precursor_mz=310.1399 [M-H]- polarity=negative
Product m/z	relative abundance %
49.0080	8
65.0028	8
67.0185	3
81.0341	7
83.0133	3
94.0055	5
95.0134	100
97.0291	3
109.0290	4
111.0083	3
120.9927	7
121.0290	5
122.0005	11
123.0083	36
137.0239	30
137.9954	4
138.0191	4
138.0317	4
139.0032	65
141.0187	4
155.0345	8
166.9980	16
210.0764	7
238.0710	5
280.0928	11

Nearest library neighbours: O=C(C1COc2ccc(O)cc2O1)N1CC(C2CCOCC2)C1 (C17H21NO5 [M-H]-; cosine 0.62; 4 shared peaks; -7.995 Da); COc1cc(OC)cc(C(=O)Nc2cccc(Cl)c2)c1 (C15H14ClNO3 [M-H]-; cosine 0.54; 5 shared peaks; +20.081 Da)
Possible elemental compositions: C9H22ClN7O3 (-0.3 ppm), C17H26ClNS (-0.9 ppm), C14H21N3O5 (-3.0 ppm); 12 CHNOPSFCl formulas within 5 ppm
Q: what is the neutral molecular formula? C14H21N3O5
Fragment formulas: 280.0928 C12H14N3O5-; 155.0345 C7H7O4-; 137.0239 C7H5O3-; 81.0341 C5H5O-; 65.0028 C4HO-
For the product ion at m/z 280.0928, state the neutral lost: C2H6
Which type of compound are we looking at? Benzene and substituted derivatives / Benzoic acids and derivatives
Pathway, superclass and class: Shikimates and Phenylpropanoids > Phenolic acids (C6-C1)
Predicted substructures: ester, phenol, methoxy, guanidine, benzene ring
Structure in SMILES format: N(CCCCOC(=O)c1cc(OC)c(O)c(OC)c1)=C(N)N
Assigned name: Leonurine
Which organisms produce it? Leonurus sibiricus
MS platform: Orbitrap ID-X
Energy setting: NCE 60%
